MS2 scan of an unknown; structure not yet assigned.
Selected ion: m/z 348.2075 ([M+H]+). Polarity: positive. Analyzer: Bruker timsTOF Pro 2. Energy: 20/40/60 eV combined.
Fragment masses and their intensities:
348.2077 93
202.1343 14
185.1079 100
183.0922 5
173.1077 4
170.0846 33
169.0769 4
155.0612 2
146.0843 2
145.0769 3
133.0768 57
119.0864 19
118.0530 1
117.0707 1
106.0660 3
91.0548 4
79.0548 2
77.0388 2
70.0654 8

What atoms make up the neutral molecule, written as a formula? C22H25N3O. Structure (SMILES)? Cc1ccc(C)c(CC(=O)N2CCCC2c2nc3cc(C)ccc3[nH]2)c1. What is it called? 2-(2,5-dimethylphenyl)-1-[2-(5-methyl-1H-1,3-benzodiazol-2-yl)pyrrolidin-1-yl]ethan-1-one.
